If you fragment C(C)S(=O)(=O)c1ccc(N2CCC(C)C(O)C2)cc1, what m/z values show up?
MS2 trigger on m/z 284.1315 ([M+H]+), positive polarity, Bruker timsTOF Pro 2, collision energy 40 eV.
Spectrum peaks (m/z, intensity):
high (30-100%)	224.0747; 196.0434; 191.1314; 173.1207
mid (5-30%)	266.1217; 238.0906; 198.0591; 131.0734
CCS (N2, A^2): 171.7
